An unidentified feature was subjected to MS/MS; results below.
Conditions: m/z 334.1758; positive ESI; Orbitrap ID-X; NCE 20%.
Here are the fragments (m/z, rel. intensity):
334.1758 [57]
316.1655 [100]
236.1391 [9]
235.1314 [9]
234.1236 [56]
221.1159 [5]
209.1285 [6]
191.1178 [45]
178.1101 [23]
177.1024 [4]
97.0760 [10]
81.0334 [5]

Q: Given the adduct [M+H]+, what is the neutral mass? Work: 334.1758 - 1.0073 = 333.1685 Da.
18 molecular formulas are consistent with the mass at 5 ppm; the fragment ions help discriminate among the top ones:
C15H25F2N3OS -0.3 ppm, 69%
C17H23N3O4 -1.0 ppm, 100%
C11H24N7O3P +2.1 ppm, 63%
Unlike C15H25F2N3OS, C17H23N3O4 can explain m/z 209.1285, namely as C11H17N2O2+.
Given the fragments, C17H23N3O4 is the most plausible formula (-1.0 ppm; RDBE 8).
Assigned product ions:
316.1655 C17H22N3O3+, loss of water (H2O)
236.1391 C12H18N3O2+, loss of C5H6O2
234.1236 C12H16N3O2+, loss of C5H8O2
209.1285 C11H17N2O2+, loss of C6H7NO2
191.1178 C11H15N2O+, loss of C6H9NO3
178.1101 C10H14N2O+, loss of C7H10NO3
97.0760 C5H9N2+, loss of C12H15NO4
Correct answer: C1CN(CC(=O)NCc2ccco2)CCN1CC(O)c1ccco1 with formula C17H23N3O4
